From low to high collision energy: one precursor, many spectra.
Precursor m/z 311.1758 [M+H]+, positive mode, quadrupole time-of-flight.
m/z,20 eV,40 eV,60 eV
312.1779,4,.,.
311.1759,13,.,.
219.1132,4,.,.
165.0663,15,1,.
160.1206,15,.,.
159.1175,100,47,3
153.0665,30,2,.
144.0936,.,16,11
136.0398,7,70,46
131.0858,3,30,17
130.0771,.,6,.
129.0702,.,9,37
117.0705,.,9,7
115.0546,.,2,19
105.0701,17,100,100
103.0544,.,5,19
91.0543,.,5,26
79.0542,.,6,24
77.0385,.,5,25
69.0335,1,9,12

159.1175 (C12H15+) dominates at low energy and 105.0701 (C8H9+) at high energy.
Fragments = 165.0663 C8H9N2O2+, 159.1175 C12H15+, 153.0665 C7H9N2O2+, 144.0936 C11H12+, 136.0398 C7H6NO2+, 131.0858 C10H11+, 129.0702 C10H9+, 115.0546 C9H7+
Formula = C19H22N2O2
Smiles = Cc1ccc(C2CCCCN2C(=O)c2cc(C3CC3)on2)cc1
